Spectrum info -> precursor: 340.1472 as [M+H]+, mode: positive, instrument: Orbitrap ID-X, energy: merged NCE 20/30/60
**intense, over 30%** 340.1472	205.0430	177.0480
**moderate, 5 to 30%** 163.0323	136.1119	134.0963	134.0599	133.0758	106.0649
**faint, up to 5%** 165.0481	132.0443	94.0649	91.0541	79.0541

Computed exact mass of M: 339.1405. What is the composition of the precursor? C19H22N3OS+. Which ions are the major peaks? 205.0430 C10H9N2OS+, 177.0480 C9H9N2S+, 163.0323 C8H7N2S+, 136.1119 C9H14N+, 134.0963 C9H12N+, 134.0599 C8H8NO+, 133.0758 C8H9N2+, 106.0649 C7H8N+. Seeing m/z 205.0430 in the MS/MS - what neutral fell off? C9H13N. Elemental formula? C19H21N3OS. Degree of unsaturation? 11. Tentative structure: Cc1cccc2[nH]c(SCC(=O)N(c3ccccc3)C(C)C)nc12.
